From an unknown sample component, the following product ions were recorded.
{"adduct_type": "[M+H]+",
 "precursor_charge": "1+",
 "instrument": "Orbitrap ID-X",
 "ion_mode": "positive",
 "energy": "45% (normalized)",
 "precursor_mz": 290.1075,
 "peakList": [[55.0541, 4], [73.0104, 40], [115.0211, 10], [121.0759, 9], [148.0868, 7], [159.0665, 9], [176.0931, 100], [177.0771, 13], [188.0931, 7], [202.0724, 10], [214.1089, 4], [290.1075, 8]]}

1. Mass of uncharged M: 289.0997
2. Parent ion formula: C13H16N5OS+
3. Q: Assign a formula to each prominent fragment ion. 202.0724 C9H8N5O+, 176.0931 C8H10N5+, 121.0759 C7H9N2+, 115.0211 C5H7OS+, 73.0104 C3H5S+
4. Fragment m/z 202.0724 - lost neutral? C4H8S
5. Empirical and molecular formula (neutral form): C13H15N5OS
6. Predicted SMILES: Cc1nc(-c2ccnc(NC(=O)CC3CSC3)c2)n[nH]1
